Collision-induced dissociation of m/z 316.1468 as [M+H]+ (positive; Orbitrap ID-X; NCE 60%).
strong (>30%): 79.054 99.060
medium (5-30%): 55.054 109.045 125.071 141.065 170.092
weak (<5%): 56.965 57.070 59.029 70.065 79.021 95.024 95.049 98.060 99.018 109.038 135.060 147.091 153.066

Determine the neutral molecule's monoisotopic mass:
315.1394
Anyone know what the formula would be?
C14H19F2N3O3
Report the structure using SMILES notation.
O=C1NC(=O)C2(CCCN(C(=O)C3CCC(F)(F)CC3)C2)N1
